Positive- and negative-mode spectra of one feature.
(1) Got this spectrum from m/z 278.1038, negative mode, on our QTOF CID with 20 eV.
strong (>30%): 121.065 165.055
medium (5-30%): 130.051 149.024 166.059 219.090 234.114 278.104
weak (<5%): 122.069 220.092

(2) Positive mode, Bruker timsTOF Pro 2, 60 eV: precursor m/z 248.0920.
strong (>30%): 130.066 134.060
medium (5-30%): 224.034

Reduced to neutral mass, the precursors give 279.1111 from 278.1038 as [M-H]-, 279.1109 from 248.0920 as [M+H-CH3OH]+.
Formula: C14H17NO5. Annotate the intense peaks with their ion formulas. from the [M-H]- precursor, 234.114 C13H16NO3-, 219.090 C12H13NO3-, 130.051 C5H8NO3-, 121.065 C8H9O-. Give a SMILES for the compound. c1ccc(C(OC)C(=O)N2CCOCC2C(=O)O)cc1. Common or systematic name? 4-(2-methoxy-2-phenylacetyl)morpholine-3-carboxylic acid.
